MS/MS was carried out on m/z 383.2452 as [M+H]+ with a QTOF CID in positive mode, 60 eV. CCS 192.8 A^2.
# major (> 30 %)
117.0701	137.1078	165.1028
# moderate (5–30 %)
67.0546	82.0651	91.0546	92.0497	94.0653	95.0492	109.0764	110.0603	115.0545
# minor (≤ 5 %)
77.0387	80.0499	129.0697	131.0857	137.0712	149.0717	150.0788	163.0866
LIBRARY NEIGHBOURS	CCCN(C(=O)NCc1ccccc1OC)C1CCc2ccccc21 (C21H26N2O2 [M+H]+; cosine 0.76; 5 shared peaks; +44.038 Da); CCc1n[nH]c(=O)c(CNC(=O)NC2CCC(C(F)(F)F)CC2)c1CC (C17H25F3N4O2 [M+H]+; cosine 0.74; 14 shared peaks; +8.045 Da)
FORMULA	C22H30N4O2
PRECURSOR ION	C22H31N4O2+
RDBE	10
SMILES	CCc1n[nH]c(=O)c(CNC(=O)NC2c3ccccc3CCCC2C)c1CC
